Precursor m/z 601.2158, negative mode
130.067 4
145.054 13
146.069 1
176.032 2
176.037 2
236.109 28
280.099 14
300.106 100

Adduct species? [2M-H]-
MolecularFormula: C17H16FNO3
Report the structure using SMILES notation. CC(C(=O)NCc1cccc(C(=O)O)c1)c1ccccc1F
Instrument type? Bruker timsTOF Pro 2
Energy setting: 40 eV
CCS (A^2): 235.3
